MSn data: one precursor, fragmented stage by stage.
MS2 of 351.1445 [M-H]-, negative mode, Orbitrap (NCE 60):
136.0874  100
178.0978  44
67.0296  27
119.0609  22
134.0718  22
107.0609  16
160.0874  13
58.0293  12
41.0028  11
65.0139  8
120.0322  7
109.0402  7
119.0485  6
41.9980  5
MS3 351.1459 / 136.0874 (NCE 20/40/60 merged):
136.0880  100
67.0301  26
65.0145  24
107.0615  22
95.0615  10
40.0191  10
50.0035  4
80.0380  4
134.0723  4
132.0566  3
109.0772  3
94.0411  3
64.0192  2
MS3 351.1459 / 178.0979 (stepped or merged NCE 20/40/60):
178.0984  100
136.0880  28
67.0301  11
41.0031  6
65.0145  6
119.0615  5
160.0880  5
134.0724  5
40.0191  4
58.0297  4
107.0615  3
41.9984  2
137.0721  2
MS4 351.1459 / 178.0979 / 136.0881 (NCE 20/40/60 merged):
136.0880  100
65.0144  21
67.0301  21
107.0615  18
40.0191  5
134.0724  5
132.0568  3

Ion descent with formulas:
C19H19N4O3-, minus C12H9NO3 gives C7H10N3-
C19H19N4O3-, minus C10H7NO2 gives C9H12N3O-, minus C2H2O gives C7H10N3-
Provide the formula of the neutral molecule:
C19H20N4O3
Annotation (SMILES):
n1c(C(=O)O)cc2n1CC(C)N(C(=O)CCc1c[nH]c3ccccc13)C2
